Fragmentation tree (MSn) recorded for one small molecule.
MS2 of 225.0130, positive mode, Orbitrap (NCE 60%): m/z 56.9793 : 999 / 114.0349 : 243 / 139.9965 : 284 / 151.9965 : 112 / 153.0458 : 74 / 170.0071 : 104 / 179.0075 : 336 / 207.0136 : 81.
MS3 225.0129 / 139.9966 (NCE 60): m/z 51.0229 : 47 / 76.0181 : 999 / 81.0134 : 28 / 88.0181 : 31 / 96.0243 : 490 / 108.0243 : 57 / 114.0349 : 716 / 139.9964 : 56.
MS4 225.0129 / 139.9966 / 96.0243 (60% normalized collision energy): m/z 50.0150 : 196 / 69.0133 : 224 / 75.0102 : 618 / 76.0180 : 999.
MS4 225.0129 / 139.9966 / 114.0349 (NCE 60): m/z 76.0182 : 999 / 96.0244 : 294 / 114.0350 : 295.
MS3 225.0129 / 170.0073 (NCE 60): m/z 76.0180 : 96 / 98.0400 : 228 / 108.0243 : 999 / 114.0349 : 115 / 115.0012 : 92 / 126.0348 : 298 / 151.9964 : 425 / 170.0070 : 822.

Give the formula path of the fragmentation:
C9H6FN2O2S+, minus C2HNO gives C7H5FNOS+
{"adduct": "[M+H]+", "formula": "C9H5FN2O2S", "smiles": "O=C(O)c1csc(-c2ncccc2F)n1"}
